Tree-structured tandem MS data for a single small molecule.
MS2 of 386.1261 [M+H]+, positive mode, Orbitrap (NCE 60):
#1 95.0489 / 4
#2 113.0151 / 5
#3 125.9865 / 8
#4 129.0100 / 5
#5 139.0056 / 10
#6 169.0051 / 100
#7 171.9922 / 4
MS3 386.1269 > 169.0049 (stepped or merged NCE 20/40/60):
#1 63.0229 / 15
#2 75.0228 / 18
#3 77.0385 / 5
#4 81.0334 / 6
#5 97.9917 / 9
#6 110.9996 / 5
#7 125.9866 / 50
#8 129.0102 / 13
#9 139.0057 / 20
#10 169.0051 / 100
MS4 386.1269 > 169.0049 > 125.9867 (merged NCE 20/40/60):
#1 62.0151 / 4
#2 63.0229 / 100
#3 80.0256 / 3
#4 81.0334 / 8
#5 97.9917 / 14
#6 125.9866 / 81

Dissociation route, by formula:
C20H21ClN3O3+ -(C12H15N3O)-> C8H6ClO2+ -(C2H3O)-> C6H3ClO+
1. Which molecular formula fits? C20H20ClN3O3
2. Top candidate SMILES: c1ccccc1-c1noc(CN(C(=O)c2cc(Cl)ccc2OC)C(C)C)n1
